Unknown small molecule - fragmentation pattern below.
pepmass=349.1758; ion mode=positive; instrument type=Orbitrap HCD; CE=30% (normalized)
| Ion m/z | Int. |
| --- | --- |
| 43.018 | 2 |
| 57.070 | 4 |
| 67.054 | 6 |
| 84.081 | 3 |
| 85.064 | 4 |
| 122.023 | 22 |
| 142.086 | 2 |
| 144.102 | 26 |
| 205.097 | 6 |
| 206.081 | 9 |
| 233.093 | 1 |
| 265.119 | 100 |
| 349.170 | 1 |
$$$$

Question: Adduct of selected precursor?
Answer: [M+H]+
Question: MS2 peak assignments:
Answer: 265.119 C13H17N2O4+, 144.102 C7H14NO2+, 122.023 C6H4NO2+
Question: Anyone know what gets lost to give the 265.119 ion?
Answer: C5H8O
Question: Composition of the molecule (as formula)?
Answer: C18H24N2O5
Question: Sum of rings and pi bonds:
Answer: 8
Question: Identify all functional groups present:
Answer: ester; amide; methoxy; pyridine; piperidine
Question: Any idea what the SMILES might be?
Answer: COC(=O)C1CCCCN1C(=O)c1ccc(OC2CCOCC2)nc1
